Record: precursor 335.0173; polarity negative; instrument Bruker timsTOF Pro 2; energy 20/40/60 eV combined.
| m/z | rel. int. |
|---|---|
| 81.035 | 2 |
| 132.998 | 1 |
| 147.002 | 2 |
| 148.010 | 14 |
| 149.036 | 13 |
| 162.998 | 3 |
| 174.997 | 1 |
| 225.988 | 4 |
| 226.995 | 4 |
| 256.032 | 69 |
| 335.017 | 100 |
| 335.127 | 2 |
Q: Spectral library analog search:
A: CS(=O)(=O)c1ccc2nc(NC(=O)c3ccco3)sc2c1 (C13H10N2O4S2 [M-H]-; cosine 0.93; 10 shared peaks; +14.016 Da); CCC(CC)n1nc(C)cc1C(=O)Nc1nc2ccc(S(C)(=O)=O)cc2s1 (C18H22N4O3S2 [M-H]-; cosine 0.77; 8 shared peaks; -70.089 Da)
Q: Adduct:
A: [M-H]-
Q: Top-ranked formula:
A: C14H12N2O4S2
Q: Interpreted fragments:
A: 256.032 C13H8N2O2S-, 225.988 C8H6N2O2S2-, 148.010 C7H4N2S-
Q: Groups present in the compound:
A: amide; sulfone; benzene ring; furan; thiazole
Q: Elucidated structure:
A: Cc1ccc(C(=O)Nc2nc3ccc(S(C)(=O)=O)cc3s2)o1
